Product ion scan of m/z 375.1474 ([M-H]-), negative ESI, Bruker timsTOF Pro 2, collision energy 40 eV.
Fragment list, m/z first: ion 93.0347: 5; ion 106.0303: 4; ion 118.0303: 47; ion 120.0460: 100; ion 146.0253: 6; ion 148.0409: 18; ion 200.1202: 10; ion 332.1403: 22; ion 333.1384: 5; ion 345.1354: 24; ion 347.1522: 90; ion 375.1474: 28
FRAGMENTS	347.1522 C20H19N4O2-; 120.0460 C7H6NO-; 118.0303 C7H4NO-
FORMULA	C21H20N4O3
SMILES	Cc1cc(C)cc(-n2nc(NC(=O)c3ccc4c(c3)NC(=O)CO4)cc2C)c1
